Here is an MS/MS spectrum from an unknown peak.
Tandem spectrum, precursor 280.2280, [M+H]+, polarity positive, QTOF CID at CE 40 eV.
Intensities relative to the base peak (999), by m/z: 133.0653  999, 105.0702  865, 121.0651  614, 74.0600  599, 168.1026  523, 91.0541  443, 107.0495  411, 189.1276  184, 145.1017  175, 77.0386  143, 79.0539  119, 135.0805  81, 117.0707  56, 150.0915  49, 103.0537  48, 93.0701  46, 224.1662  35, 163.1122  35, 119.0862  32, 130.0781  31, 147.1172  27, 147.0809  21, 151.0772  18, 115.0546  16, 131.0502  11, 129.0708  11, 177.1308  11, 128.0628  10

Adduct [M+H]+ -> M = 280.2280 - 1.0073 = 279.2207 Da
6 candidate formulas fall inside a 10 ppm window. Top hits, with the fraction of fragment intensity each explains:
C10H29N7S +0.7 ppm, 10%
C14H30FNO3 -0.9 ppm, 12%
C17H29NO2 +3.2 ppm, 69%
C12H30ClN5 +6.3 ppm, 26%
C10H26FN7O +8.7 ppm, 20%
best_formula=C17H29NO2 ppm_error=+3.2 rdbe=4
Observed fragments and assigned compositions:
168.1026 C9H14NO2+, loss of C8H16
133.0653 C9H9O+, loss of C8H21NO
121.0651 C8H9O+, loss of C9H21NO
105.0702 C8H9+, loss of C9H21NO2
74.0600 C3H8NO+, loss of C14H22O
Parts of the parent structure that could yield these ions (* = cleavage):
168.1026 *NCC(O)COc1ccccc1*
74.0600 *CC(O)CN*
With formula C17H29NO2, the structure that explains the spectrum is OC(CNC(C)(C)C)COc1ccccc1C(C)(C)C.
